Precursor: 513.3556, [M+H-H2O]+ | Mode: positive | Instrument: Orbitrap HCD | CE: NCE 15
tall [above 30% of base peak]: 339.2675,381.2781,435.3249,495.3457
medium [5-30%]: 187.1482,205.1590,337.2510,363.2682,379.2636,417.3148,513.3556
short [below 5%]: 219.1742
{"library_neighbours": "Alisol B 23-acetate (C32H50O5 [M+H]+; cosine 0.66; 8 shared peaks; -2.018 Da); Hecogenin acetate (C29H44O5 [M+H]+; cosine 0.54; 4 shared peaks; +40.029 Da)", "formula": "C32H50O6", "precursor_ion": "C32H49O5+", "fragments": "495.3457 C32H47O4+, 381.2781 C26H37O2+, 339.2675 C24H35O+", "class": "Lipids and lipid-like molecules > Prenol lipids", "np_class": "Terpenoids; Triterpenoids", "name": "Alisol F 24-acetate", "smiles": "CC(=O)OC(C1CC(C)C2=C3CC(O)C4C5(C)CCC(=O)C(C)(C)C5CCC4(C)C3(C)CC2O1)C(C)(C)O", "reported_from": "Phellodendron amurense"}
